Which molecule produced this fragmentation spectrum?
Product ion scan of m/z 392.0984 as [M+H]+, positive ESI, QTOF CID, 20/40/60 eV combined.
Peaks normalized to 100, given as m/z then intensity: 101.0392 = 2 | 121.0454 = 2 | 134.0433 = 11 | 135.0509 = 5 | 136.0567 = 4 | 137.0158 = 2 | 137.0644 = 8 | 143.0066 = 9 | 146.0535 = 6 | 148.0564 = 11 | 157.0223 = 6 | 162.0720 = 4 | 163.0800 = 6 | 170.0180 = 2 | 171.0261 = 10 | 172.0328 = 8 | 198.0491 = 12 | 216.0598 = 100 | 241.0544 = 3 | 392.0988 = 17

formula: C19H16ClF2N3O2
groups: nitrile; urea; benzene ring; morpholine; aryl fluoride; aryl chloride
smiles: N#Cc1ccc(F)c(CNC(=O)N2CCOC(c3ccc(F)c(Cl)c3)C2)c1
